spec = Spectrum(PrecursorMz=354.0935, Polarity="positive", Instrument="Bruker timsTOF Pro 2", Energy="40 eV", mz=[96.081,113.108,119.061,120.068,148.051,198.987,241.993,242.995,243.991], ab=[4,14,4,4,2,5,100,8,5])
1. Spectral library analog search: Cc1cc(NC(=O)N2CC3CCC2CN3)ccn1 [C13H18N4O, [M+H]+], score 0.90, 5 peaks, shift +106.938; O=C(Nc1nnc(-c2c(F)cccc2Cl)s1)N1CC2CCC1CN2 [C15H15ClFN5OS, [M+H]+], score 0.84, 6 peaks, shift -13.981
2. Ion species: [M+H]+
3. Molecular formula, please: C14H20BrN5O
4. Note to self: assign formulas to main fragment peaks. 241.993 C8H9BrN3O+, 198.987 C7H8BrN2+, 113.108 C6H13N2+
5. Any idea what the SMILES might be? CN(C)c1cc(NC(=O)N2CC3CCC2CN3)ncc1Br
